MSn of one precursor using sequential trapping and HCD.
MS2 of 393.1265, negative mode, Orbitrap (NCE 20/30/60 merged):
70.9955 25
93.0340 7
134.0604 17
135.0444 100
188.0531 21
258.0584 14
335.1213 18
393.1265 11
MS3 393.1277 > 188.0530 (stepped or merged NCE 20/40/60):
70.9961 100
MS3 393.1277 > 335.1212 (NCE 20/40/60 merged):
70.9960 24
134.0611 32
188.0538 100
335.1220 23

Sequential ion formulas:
C22H21N2O3S- -(C11H11NO3)-> C11H10NS-
C22H21N2O3S- -(C2H2O2)-> C20H19N2OS-
What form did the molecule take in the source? [M-H]-
Chemical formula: C22H22N2O3S
Inferred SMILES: CC(=O)c1ccc(OCC(=O)NCc2sc(-c3ccccc3C)nc2C)cc1
